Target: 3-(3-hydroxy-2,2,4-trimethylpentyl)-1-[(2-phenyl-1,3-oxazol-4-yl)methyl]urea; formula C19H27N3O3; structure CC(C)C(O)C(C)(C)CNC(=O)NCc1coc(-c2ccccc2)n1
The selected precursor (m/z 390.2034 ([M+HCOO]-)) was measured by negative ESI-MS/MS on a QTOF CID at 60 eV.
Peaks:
DOMINANT (> 30 %): 113.097 [C7H13O-], 117.036, 119.051, 146.061 [C9H8NO-]. INTERMEDIATE (5–30 %): 71.051 [C4H7O-], 77.039 [C6H5-], 145.049, 171.057 [C10H7N2O-].
